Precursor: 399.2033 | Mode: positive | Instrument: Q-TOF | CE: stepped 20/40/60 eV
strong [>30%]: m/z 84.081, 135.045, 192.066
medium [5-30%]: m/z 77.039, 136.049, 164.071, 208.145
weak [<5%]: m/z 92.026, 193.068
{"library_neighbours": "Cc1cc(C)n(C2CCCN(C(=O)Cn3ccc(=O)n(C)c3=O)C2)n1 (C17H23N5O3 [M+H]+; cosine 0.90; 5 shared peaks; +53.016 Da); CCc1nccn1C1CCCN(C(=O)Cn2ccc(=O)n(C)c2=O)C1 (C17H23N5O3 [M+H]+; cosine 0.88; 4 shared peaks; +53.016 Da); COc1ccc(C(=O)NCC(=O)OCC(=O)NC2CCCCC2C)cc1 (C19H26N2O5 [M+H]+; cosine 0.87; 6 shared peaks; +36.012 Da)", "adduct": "[M+H]+", "formula": "C21H26N4O4", "smiles": "COc1ccccc1C(=O)NCC(=O)N1CCCCC1c1nnc(C2CCC2)o1"}
